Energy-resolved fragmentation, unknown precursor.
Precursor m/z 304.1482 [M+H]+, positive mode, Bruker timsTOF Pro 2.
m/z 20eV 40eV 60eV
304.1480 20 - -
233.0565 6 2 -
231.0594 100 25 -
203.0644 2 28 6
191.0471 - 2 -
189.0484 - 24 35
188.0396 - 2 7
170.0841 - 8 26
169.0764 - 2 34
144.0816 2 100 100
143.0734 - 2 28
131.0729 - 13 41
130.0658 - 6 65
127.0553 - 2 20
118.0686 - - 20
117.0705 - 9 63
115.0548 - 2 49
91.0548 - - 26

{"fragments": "231.0594 C12H11N2OS+; 203.0644 C11H11N2S+; 189.0484 C10H9N2S+; 118.0686 C5H12NS+; 91.0548 C7H7+", "formula": "C16H21N3OS", "name": "N,N-diethyl-2-{[1-(3-methylphenyl)-1H-imidazol-2-yl]sulfanyl}acetamide", "smiles": "CCN(CC)C(=O)CSc1nccn1-c1cccc(C)c1"}
